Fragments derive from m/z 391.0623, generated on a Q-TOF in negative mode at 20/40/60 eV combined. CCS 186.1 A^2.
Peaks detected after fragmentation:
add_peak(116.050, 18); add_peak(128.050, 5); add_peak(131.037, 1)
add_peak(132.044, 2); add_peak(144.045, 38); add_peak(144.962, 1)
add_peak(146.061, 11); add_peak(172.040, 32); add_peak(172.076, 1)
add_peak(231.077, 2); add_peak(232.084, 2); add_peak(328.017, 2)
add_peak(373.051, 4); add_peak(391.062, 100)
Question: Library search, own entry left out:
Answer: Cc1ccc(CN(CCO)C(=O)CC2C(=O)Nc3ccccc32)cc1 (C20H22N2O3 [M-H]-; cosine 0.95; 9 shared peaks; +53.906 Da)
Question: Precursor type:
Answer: [M-H]-
Question: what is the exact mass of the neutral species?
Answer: 392.0694
Question: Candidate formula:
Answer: C19H18Cl2N2O3
Question: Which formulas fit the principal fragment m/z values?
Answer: 172.040 C10H6NO2-; 146.061 C9H8NO-; 144.045 C9H6NO-; 128.050 C9H6N-; 116.050 C8H6N-
Question: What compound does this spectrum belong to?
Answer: N-[(3,4-dichlorophenyl)methyl]-N-(2-hydroxyethyl)-2-(2-oxo-2,3-dihydro-1H-indol-3-yl)acetamide
Question: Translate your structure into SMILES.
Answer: O=C1Nc2ccccc2C1CC(=O)N(CCO)Cc1ccc(Cl)c(Cl)c1
